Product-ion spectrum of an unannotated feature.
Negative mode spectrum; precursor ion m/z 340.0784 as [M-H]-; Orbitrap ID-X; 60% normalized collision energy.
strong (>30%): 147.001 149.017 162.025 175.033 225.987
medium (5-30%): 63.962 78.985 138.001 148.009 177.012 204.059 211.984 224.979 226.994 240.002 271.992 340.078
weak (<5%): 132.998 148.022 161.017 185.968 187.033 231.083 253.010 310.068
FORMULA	C14H19N3O3S2
SMILES	CS(=O)(=O)c1cccc2sc(NCCN3CCOCC3)nc12
